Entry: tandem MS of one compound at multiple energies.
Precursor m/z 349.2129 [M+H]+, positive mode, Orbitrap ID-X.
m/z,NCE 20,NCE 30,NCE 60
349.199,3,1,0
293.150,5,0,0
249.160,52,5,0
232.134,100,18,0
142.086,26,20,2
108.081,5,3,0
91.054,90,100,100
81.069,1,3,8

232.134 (C14H18NO2+) rules the low-energy spectrum, and 91.054 (C7H7+) rules the high-energy one.
{"fragments": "249.160 C14H21N2O2+, 232.134 C14H18NO2+, 142.086 C7H12NO2+, 91.054 C7H7+", "formula": "C19H28N2O4", "smiles": "CC(C)(C)OC(=O)NC1CCCC(NC(=O)OCc2ccccc2)C1"}
